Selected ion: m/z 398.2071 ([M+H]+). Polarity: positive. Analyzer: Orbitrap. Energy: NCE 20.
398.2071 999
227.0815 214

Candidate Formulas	C22H27N3O4 (-0.8 ppm), C22H33ClFNS (-2.0 ppm), C17H36ClN3OS2 (+2.5 ppm), C19H28FN3O5 (-3.7 ppm); 35 CHNOPSFCl formulas within 5 ppm
Formula	C22H27N3O4
Fragments	227.0815 C13H11N2O2+
Smiles	C1CC2(CO)CCC1(CNC(=O)Nc1ccc(Oc3ccncc3)cc1C)CO2
